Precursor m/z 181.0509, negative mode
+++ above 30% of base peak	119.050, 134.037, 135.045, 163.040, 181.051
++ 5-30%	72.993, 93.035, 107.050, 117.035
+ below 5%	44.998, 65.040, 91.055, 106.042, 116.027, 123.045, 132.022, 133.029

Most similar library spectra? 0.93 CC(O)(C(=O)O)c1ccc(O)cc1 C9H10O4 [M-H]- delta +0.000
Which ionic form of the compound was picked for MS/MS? [M-H]-
Give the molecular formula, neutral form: C9H10O4
Class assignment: Phenylpropanoids and polyketides > Phenylpropanoic acids
Please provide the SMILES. O=C(O)C(O)Cc1ccc(O)cc1
What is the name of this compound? (+-)-3-(4-Hydroxyphenyl)lactic acid
Biological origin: Homo sapiens
Which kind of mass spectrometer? Orbitrap ID-X, MSn scans merged into one pseudo-MS2
CE: merged NCE 20/30/40/60
